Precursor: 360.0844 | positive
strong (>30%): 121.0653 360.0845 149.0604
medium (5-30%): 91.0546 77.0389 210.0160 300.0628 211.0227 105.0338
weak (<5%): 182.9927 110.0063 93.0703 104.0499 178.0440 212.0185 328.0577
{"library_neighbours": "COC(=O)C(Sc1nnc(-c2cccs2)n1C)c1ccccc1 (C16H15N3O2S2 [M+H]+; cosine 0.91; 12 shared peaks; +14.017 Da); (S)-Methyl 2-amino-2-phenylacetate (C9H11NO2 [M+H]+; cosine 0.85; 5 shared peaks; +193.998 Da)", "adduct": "[M+H]+", "formula": "C17H17N3O2S2", "fragments": "149.0604 C9H9O2+, 121.0653 C8H9O+, 91.0546 C7H7+", "diagnostic_ions": "91.0546 = benzyl/tropylium, 77.0389 = phenyl", "name": "methyl 2-{[4-ethyl-5-(thiophen-2-yl)-4H-1,2,4-triazol-3-yl]sulfanyl}-2-phenylacetate", "smiles": "O(C)C(=O)C(Sc1nnc(-c2cccs2)n1CC)c1ccccc1", "instrument": "Bruker timsTOF Pro 2", "collision_energy": "20/40/60 eV combined", "ccs": "175.9"}
